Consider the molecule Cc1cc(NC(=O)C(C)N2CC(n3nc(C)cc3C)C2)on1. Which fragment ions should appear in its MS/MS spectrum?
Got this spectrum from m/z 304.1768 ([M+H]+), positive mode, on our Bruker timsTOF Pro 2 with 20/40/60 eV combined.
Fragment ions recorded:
30-100%: 178.1343 [C10H16N3+] 135.0920 [C8H11N2+] 304.1771 [C15H22N5O2+] 224.1398 82.0657 [C5H8N+] 205.1450 [C11H17N4+] | 5-30%: 109.0765 [C6H9N2+] 249.1350 125.0714 [C6H9N2O+] 82.0293 [C4H4NO+] 97.0765 [C5H9N2+] 208.1085 [C10H14N3O2+] 70.0658 [C4H8N+] 153.1027 206.1373 152.1187 [C8H14N3+]
Ion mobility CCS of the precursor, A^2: 173.8
